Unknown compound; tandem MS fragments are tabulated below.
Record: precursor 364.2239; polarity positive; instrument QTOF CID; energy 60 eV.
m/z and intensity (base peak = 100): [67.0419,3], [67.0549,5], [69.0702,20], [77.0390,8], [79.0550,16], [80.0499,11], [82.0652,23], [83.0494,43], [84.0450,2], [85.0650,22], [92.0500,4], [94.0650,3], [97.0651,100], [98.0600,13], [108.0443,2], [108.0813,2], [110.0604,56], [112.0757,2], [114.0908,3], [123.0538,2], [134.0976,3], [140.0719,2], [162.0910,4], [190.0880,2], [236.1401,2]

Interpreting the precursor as [M+H]+ gives M = 364.2239 - 1.0073, i.e. 363.2166 Da.
Accurate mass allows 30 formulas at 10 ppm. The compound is C19H29N3O4 (+2.2 ppm, 7 rings plus double bonds).
Identify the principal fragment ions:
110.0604 C6H8NO+, loss of C13H22N2O3
97.0651 C6H9O+, loss of C13H21N3O3
85.0650 C5H9O+, loss of C14H21N3O3
83.0494 C5H7O+, loss of C14H23N3O3
82.0652 C5H8N+, loss of C14H22N2O4
79.0550 C6H7+, loss of C13H23N3O4
69.0702 C5H9+, loss of C14H21N3O4
Substructure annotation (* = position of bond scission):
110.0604 *N(*)C(=O)C1CC1(C)C
97.0651 *C(=O)C1CC1(C)C
85.0650 *C1CCOCC1
83.0494 *C1CCOCC1
Thus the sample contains 1-(2,2-dimethylcyclopropanecarbonyl)-4-methoxy-4-[3-(oxan-4-yl)-1,2,4-oxadiazol-5-yl]piperidine (C19H29N3O4), drawn as N1(C(=O)C2CC2(C)C)CCC(OC)(c2nc(C3CCOCC3)no2)CC1.
